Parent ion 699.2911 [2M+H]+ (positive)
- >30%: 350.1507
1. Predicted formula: C20H19N3O3
2. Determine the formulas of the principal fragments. 350.1507 C20H20N3O3+
3. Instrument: Bruker timsTOF Pro 2
4. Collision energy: 20 eV
5. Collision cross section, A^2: 251.1
